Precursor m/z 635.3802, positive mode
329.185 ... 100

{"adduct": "[2M+Na]+", "neutral_mass": "306.1943", "formula": "C17H26N2O3", "instrument": "Bruker timsTOF Pro 2", "collision_energy": "20 eV", "ccs": "243.2"}
